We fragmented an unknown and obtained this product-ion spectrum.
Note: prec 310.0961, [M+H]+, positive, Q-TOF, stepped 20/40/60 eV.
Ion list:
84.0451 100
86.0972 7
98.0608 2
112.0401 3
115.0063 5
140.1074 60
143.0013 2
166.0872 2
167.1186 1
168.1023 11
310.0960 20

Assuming [M+H]+, what neutral mass results? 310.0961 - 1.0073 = 309.0888 Da.
Formula: C14H16ClN3O3, +2.6 ppm, RDBE 8 (one of 51 candidates at 10 ppm).
My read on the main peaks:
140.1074 C8H14NO+, loss of C6H3ClN2O2
86.0972 C5H12N+, loss of C9H5ClN2O3
84.0451 C4H6NO+, loss of C10H11ClN2O2
For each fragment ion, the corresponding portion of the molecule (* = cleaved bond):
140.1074 *C1CC(=O)N(CC(C)C)C1
86.0972 *CN(*)CC(C)C
84.0451 *C1CC(=O)N(*)C1
We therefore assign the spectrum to CC(C)CN1CC(c2nc(-c3ccc(Cl)o3)no2)CC1=O, a compound of formula C14H16ClN3O3.
